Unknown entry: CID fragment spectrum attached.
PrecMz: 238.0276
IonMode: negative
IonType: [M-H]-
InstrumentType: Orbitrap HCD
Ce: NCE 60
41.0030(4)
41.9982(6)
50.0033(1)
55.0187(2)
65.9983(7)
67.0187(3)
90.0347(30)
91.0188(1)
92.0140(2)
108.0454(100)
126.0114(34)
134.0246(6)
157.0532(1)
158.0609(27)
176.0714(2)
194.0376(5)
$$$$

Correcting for [M-H]-, the parent compound comes out at 238.0276 + 1.0073 = 239.0349 Da.
Formula: C11H10ClNO3, -0.2 ppm, RDBE 7 (one of 12 candidates at 5 ppm).
Main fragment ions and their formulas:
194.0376 C10H9ClNO-, loss of carbon dioxide (CO2)
158.0609 C10H8NO-, loss of CHClO2
134.0246 C7H4NO2-, loss of C4H5ClO
126.0114 C6H5ClN-, loss of C5H4O3
108.0454 C6H6NO-, loss of C5H3ClO2
90.0347 C6H4N-, loss of C5H5ClO3
41.9982 CNO-, loss of C10H9ClO2; cyanate
Substructures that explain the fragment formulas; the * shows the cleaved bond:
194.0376 *c1ccc(NC(=O)C2CC2)cc1Cl
158.0609 *c1ccc(NC(=O)C2CC2)cc1*
134.0246 *Nc1ccc(C(=O)O)c(*)c1
126.0114 *Nc1ccc(*)c(Cl)c1
All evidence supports C11H10ClNO3 with the connectivity O=C(O)c1ccc(NC(=O)C2CC2)cc1Cl.
